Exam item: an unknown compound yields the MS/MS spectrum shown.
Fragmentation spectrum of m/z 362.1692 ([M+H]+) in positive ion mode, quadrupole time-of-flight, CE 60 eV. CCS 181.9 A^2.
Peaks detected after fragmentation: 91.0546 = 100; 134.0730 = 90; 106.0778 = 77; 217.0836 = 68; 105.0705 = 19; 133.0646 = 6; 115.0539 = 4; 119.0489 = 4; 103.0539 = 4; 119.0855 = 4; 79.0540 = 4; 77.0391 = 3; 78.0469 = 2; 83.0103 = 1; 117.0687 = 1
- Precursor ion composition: C16H23F3N3O3+
- Determine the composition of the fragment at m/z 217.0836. C11H12F3O+
- Any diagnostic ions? 91.0546 = benzyl/tropylium, 77.0391 = phenyl
- Formula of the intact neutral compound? C16H22F3N3O3
- How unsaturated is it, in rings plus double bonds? 6
- Which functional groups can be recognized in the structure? amide; tertiary amine; urea; benzene ring; trifluoromethyl
- 2D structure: Cc1cc(CN(C)C(C)C(=O)NC(N)=O)cc(C)c1OCC(F)(F)F
